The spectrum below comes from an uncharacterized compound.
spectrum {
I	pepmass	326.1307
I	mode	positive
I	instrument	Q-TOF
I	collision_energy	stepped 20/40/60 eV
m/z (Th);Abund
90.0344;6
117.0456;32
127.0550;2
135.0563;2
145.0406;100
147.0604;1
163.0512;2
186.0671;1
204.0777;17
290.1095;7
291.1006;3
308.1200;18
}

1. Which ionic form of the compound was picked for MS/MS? [M+H]+
2. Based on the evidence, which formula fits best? C18H16FN3O2
3. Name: 1-(1H-1,3-benzodiazole-4-carbonyl)-5-(4-fluorophenyl)pyrrolidin-3-ol
4. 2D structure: O=C(c1cccc2[nH]cnc12)N1CC(O)CC1c1ccc(F)cc1
